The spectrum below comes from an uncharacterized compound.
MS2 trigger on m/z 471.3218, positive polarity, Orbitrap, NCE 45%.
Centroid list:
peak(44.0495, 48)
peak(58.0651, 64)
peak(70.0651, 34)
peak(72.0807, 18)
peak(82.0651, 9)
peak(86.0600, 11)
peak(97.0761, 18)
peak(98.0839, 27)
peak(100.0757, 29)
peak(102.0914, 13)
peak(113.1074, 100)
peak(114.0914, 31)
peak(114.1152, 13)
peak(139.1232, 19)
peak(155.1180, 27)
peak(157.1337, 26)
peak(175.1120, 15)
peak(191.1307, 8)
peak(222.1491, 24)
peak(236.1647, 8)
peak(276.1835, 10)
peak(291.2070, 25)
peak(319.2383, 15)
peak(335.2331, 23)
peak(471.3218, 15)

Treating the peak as [M+H]+ leaves a neutral of 471.3218 - 1.0073 = 470.3145 Da.
Against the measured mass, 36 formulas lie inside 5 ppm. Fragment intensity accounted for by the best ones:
C28H42N2O4 +0.1 ppm, 100%
C21H42N8O2S -1.3 ppm, 100%
C23H43ClN6O2 +2.0 ppm, 100%
Result: C28H42N2O4 (+0.1 ppm, RDBE 9). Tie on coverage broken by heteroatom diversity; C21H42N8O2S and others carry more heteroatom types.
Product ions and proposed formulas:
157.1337 C8H17N2O+, loss of C20H26O3
155.1180 C8H15N2O+, loss of C20H28O3
114.0914 C6H12NO+, loss of C22H31NO3
113.1074 C6H13N2+, loss of C22H30O4
100.0757 C5H10NO+, loss of C23H33NO3
98.0839 C5H10N2+, loss of C23H33O4
70.0651 C4H8N+, loss of C24H35NO4
58.0651 C3H8N+, loss of C25H35NO4
44.0495 C2H6N+, loss of C26H37NO4
Proposed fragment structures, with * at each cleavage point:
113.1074 *CN1CCN(C*)CC1
We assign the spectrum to 1-{4-[2-hydroxy-3-(mesityloxy)propyl]-1-piperazinyl}-3-(mesityloxy)-2-propanol, formula C28H42N2O4, SMILES Cc1cc(C)c(OCC(O)CN2CCN(CC(O)COc3c(C)cc(C)cc3C)CC2)c(C)c1.
Note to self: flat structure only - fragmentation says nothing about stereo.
